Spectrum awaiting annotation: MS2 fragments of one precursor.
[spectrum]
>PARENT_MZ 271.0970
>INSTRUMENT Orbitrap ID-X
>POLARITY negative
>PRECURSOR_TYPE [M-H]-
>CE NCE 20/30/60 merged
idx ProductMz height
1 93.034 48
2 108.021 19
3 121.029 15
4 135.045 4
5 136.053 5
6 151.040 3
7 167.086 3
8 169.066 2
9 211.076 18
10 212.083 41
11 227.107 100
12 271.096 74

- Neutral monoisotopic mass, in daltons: 272.1049
- What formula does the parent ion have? C16H15O4-
- Major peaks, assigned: 227.107 C15H15O2-, 212.083 C14H12O2-, 93.034 C6H5O-
- What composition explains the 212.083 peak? C14H12O2-
- Neutral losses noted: CO2 (carbon dioxide) to 227.107
- What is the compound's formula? C16H16O4
- How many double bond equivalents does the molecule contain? 9
- What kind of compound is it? Stilbenes
- What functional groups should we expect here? carboxylic acid; phenol; methoxy; benzene ring
- Top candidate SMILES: C(Cc1ccccc1)c1cc(OC)cc(O)c1C(=O)O
